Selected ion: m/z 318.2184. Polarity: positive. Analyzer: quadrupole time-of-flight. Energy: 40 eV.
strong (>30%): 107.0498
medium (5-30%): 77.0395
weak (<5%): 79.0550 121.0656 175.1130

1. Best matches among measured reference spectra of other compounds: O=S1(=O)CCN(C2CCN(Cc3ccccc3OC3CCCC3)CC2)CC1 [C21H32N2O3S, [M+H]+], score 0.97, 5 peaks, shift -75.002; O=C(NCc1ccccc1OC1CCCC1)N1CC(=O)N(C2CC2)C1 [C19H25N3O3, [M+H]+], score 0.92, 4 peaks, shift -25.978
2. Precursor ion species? [M+H]+
3. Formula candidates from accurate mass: C11H27N9S (+0.3 ppm), C18H27N3O2 (+2.5 ppm), C15H31N3O2S (-8.1 ppm); 12 CHNOPSFCl formulas within 10 ppm
4. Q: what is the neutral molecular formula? C18H27N3O2
5. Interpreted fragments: 107.0498 C7H7O+, 79.0550 C6H7+, 77.0395 C6H5+
6. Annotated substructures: tertiary amine; urea; benzene ring; piperidine
7. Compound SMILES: NC(=O)NC1CCN(Cc2ccccc2OC2CCCC2)CC1
